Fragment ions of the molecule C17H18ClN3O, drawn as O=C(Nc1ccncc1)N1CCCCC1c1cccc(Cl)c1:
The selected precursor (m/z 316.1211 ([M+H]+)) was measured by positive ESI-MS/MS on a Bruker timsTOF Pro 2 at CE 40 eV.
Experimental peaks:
strong (>30%): 121.040 125.016
medium (5-30%): 82.065 95.061 144.094 151.031 179.063 194.074 196.090 222.069
weak (<5%): 96.045 115.055 116.062 142.078 143.085 177.047 204.058
